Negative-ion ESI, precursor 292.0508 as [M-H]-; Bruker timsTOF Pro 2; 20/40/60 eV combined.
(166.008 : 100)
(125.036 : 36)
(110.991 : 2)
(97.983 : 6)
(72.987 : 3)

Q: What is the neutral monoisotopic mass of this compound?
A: 293.0583
Q: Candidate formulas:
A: C11H11N5O3S (-0.6 ppm), C13H12ClN3O3 (+4.6 ppm), C11H14ClF2N3S (+5.4 ppm); 52 CHNOPSFCl formulas within 10 ppm
Q: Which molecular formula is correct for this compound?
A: C11H11N5O3S
Q: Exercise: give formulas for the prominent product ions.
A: 166.008 C6H4N3OS-, 125.036 C5H5N2O2-, 97.983 C2N3S-
Q: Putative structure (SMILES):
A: NC(=O)C1(NC(=O)Nc2nnc(-c3ccco3)s2)CC1
